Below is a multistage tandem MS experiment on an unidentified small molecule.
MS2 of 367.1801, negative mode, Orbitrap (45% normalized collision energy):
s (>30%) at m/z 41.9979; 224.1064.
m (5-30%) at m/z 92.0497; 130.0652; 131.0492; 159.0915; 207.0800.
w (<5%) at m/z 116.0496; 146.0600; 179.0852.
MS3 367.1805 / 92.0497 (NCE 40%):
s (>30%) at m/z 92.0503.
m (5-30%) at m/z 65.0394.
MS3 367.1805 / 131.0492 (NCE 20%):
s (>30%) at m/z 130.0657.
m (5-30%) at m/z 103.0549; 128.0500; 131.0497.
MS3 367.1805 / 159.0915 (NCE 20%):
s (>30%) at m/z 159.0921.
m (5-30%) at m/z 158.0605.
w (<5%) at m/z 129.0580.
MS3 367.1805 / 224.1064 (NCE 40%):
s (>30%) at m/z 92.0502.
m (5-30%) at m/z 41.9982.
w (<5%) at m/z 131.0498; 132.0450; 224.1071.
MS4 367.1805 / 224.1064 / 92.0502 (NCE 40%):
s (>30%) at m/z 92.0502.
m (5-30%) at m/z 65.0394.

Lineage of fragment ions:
C25H23N2O-, minus C15H12O gives C10H11N2-
C25H23N2O-, minus C10H9N gives C15H14NO-
1. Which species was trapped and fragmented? [M-H]-
2. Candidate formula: C25H24N2O
3. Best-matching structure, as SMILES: O=C(CC(c1ccccc1)c1ccccc1)NCCc1c[nH]c2ccccc12
